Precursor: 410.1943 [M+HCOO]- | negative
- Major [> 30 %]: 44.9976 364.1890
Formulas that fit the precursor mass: C15H28FN3O6 (-0.3 ppm), C19H23N7O (-0.9 ppm), C17H32ClNO5 (-2.2 ppm); 20 CHNOPSFCl formulas within 5 ppm
Based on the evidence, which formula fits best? C19H23N7O
Which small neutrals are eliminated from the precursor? CH2O2 (formic acid from the adduct) to 364.1890
What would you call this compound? N,N-DIMETHYL-4-(4-{5-METHYL-[1,2,4]TRIAZOLO[4,3-A]PYRIMIDIN-7-YL}PIPERAZINE-1-CARBONYL)ANILINE
2D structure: Cc1cc(N2CCN(C(=O)c3ccc(N(C)C)cc3)CC2)nc2nncn12
Instrument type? Orbitrap ID-X
Which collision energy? NCE 20
